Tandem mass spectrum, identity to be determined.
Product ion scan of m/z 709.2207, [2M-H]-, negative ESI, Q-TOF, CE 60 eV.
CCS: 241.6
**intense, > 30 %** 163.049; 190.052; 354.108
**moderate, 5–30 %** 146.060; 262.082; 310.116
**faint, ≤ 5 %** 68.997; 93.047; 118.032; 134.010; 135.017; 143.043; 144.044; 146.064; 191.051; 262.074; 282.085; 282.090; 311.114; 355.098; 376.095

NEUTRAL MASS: 355.1144
PRECURSOR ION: C32H31F6N6O6-
FRAGMENTS: 163.049 C6H6F3N2-
FORMULA: C16H16F3N3O3
RDBE: 9
GROUPS: carboxylic acid; amide; benzene ring; pyrazole; trifluoromethyl
SMILES: n1cc(C(=O)Nc2ccc(CCC(=O)O)cc2)c(C(F)(F)F)n1CC
